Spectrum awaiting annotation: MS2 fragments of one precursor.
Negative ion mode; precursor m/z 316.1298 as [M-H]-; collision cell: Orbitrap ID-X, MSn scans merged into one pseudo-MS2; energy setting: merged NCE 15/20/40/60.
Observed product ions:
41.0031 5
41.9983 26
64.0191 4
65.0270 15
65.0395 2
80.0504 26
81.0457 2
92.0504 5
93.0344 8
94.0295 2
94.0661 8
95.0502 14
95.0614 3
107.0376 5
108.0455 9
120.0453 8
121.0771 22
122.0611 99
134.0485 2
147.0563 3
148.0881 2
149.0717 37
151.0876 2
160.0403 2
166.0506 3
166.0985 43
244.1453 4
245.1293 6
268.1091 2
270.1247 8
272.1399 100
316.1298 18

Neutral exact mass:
317.1376
What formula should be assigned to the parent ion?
C16H18N3O4-
Which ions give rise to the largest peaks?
272.1399 C15H18N3O2-; 166.0985 C8H12N3O-; 149.0717 C8H9N2O-; 122.0611 C7H8NO-; 80.0504 C5H6N-
Looking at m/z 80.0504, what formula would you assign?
C5H6N-
Neutral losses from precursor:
CO2 (carbon dioxide) to 272.1399
Notable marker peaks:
41.9983 = cyanate
What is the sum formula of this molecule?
C16H19N3O4
Double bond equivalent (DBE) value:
9
Substructure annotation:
carboxylic acid, amide, furan, pyrazole
SMILES:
Cc1nn(C)cc1CCC(=O)N1CCc2occc2C1C(=O)O
